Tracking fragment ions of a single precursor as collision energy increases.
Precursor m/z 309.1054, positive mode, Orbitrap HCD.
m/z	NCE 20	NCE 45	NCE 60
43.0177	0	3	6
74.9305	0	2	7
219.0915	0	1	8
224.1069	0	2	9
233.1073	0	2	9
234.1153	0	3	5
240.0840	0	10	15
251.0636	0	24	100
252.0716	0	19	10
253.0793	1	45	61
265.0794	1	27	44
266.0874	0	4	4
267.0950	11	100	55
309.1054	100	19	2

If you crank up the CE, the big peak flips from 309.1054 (C18H17N2OS+) to 251.0636 (C15H11N2S+).
ADDUCT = [M+H]+
FRAGMENTS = 267.0950 C16H15N2S+; 265.0794 C16H13N2S+; 253.0793 C15H13N2S+; 252.0716 C15H12N2S+; 251.0636 C15H11N2S+; 240.0840 C15H14NS+
FORMULA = C18H16N2OS
SMILES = CC(=O)CSc1nc2c(c(-c3ccccc3)c1C#N)CCC2
NAME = 2-[(2-oxopropyl)sulfanyl]-4-phenyl-6,7-dihydro-5H-cyclopenta[b]pyridine-3-carbonitrile
